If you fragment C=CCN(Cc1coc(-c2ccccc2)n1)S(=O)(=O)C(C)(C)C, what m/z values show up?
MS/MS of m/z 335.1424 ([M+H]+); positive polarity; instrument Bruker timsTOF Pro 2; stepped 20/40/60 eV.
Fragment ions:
77.039|4
103.055|93
130.066|27
158.061|68
215.118|100
335.144|2
